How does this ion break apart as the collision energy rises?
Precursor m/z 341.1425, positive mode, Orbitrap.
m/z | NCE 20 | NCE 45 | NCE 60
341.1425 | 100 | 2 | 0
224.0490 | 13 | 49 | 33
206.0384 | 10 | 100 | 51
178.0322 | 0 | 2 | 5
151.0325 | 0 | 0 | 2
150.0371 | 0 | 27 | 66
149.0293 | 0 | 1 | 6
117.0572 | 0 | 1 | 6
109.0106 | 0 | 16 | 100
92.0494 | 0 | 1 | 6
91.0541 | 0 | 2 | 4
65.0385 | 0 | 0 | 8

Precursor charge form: [M+H]+
Determine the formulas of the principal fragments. 206.0384 C9H8N3OS+
What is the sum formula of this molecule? C18H20N4OS
Which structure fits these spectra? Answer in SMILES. Cc1nc(C)c(-c2cc(C(=O)NCCCc3ccccc3)n[nH]2)s1
Proposed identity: 3-(2,4-dimethylthiazol-5-yl)-N-(3-phenylpropyl)-1H-pyrazole-5-carboxamide
